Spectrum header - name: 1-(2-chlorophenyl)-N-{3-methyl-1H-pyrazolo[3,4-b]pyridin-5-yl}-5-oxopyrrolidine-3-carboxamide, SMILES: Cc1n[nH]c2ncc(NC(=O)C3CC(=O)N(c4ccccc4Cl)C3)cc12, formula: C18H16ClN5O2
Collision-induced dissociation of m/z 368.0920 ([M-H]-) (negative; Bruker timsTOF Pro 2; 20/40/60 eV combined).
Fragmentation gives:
dominant [>30%]: 201.077 [C10H9N4O-] / 229.073 [C11H9N4O2-] | intermediate [5-30%]: 159.032 [C7H3N4O-] / 183.048 | minor [<5%]: 106.044 / 158.061 [C10H8NO-] / 173.073 / 368.089 [C18H15ClN5O2-]
